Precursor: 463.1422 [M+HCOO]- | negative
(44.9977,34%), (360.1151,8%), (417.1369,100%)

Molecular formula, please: C23H19FN4O3. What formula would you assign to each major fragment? 417.1369 C23H18FN4O3-, 360.1151 C21H15FN3O2-. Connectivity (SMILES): C#CCNC(=O)c1cccc(-c2noc(C3CC(=O)N(C)C3c3ccc(F)cc3)n2)c1. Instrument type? Orbitrap ID-X. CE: 15% (normalized).
